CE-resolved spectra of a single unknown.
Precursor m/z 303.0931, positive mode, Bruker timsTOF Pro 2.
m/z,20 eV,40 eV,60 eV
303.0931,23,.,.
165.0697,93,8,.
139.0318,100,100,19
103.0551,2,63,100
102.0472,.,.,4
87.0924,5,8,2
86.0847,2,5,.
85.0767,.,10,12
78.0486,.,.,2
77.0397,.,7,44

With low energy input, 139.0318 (C6H7N2S+) is the prominent product ion; with high energy input, 103.0551 (C8H7+) is.
adduct: [M+H]+
fragments: 139.0318 C6H7N2S+, 103.0551 C8H7+, 85.0767 C4H9N2+, 77.0397 C6H5+
formula: C13H19ClN2O2S
name: 1-[1-(3-chlorophenyl)ethyl]-4-methanesulfonylpiperazine
smiles: Clc1cccc(C(C)N2CCN(S(C)(=O)=O)CC2)c1
